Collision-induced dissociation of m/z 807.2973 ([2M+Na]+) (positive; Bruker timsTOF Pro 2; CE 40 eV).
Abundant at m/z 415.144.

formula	C23H21FN2O3
